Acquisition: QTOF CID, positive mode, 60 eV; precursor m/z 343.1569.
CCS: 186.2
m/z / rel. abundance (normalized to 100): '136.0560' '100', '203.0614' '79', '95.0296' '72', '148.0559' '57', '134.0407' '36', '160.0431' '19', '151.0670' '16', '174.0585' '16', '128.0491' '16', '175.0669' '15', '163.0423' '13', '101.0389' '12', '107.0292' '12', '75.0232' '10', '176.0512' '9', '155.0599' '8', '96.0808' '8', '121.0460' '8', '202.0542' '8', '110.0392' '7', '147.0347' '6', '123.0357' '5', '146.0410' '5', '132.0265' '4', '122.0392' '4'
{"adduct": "[M+H]+", "formula": "C18H19FN4O2", "smiles": "Cc1c(C(=O)N2CCCC3C(=O)NCC32)cnn1-c1ccc(F)cc1"}
